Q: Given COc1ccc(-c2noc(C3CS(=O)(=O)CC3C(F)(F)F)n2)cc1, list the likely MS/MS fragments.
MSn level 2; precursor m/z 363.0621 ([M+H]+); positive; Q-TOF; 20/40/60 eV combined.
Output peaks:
mz & RA [%] \\
149.0712 & 100 \\
196.9880 & 27 \\
214.9986 & 26 \\
122.0602 & 19 \\
176.9815 & 18 \\
148.9867 & 17 \\
120.9918 & 13 \\
103.0352 & 9 \\
77.0196 & 8 \\
77.0388 & 7 \\
363.0619 & 7 \\
128.9806 & 5 \\
Collision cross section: 174.1
